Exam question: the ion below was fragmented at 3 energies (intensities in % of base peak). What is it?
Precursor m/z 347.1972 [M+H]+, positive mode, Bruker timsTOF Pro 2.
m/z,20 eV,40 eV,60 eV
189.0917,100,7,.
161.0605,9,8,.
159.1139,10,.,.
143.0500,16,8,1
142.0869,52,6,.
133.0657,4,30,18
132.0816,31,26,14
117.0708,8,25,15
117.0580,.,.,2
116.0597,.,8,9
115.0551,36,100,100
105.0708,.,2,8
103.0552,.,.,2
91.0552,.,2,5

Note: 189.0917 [C12H13O2+] is the top peak at low CE, replaced by 115.0551 [C9H7+] once the energy is high.
Fragments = 189.0917 C12H13O2+, 143.0500 C10H7O+, 142.0869 C7H12NO2+, 133.0657 C9H9O+, 132.0816 C9H10N+, 117.0708 C9H9+, 115.0551 C9H7+
Formula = C19H26N2O4
Smiles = CCOC(=O)C1(NC(=O)CNC(=O)C(C)CC)CCc2ccccc21
